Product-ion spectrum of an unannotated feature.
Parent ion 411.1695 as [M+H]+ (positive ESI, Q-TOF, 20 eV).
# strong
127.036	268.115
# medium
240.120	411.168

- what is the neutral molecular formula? C21H22F4N2O2
- SMILES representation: Fc1ccc(CNC(=O)C(C)(C)CCC(=O)NCc2ccc(F)cc2F)c(F)c1
